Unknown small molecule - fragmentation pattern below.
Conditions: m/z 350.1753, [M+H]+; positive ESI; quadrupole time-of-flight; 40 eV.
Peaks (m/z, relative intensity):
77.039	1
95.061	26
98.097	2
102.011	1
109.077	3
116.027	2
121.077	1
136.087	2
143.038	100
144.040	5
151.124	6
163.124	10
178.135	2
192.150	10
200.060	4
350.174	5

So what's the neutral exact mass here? 349.1669. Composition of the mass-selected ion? C17H25ClN5O+. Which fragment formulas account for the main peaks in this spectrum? 192.150 C11H18N3+, 163.124 C10H15N2+, 151.124 C9H15N2+, 143.038 C6H8ClN2+, 95.061 C5H7N2+. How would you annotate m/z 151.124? C9H15N2+. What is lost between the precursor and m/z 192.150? C6H7ClN2O. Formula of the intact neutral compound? C17H24ClN5O. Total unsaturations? 8. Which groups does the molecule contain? amide, pyrrolidine, pyrazole, aryl chloride. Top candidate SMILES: Cc1nn(CC(=O)N2CC(c3cnn(C)c3)C(C)(C)C2)c(C)c1Cl.
